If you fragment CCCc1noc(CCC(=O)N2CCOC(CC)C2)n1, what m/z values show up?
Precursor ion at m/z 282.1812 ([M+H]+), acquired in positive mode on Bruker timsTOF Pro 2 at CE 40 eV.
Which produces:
85.0761:100.0(C4H9N2+) 116.1074:66.4(C6H14NO+) 170.1183:34.7(C9H16NO2+) 125.0353:24.2(C5H5N2O2+) 198.1126:19.2 70.0288:18.0(C3H4NO+) 86.0602:12.2(C4H8NO+) 111.0559:11.5(C5H7N2O+) 142.0862:11.4(C7H12NO2+) 139.0865:11.4(C7H11N2O+) 98.0605:11.1(C5H8NO+) 97.0762:11.1(C5H9N2+) 126.0551:10.6(C6H8NO2+) 114.0915:8.1(C6H12NO+) 74.0601:7.7(C3H8NO+) 72.0444:7.7(C3H6NO+) 98.0968:6.6(C6H12N+) 96.0807:6.5(C6H10N+) 100.0399:5.2(C4H6NO2+) 99.0447:5.0(C5H7O2+)
CCS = 169.9
